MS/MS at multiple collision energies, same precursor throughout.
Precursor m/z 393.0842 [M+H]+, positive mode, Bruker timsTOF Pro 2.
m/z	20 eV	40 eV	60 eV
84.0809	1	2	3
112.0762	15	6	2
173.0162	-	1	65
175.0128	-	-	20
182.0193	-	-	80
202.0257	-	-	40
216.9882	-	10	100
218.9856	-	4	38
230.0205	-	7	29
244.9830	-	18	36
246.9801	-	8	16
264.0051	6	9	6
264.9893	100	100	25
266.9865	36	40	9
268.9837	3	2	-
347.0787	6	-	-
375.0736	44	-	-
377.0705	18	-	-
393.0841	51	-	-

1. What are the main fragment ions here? 375.0736 C19H17ClFN2OS+; 264.9893 C13H7ClFOS+; 112.0762 C6H10NO+
2. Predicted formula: C19H18ClFN2O2S
3. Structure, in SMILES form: CC1CCNC(=O)C1NC(=O)c1c(F)cccc1Sc1ccc(Cl)cc1
